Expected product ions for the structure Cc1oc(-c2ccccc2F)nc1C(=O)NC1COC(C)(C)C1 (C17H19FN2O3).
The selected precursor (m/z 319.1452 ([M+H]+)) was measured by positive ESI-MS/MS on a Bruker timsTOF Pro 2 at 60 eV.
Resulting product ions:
79.055, 0.02 / 81.070, 0.03 / 107.030, 0.10 / 134.041, 1.00 / 162.036, 0.20 / 176.052, 0.02 / 204.046, 0.04
